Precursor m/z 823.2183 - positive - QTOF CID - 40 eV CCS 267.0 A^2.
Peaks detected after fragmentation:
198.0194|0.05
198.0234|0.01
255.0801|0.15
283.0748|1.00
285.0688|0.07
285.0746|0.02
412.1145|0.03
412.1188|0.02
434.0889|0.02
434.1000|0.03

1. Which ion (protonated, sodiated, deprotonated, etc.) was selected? [2M+H]+
2. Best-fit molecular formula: C18H19F2N3O4S
3. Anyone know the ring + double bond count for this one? 10
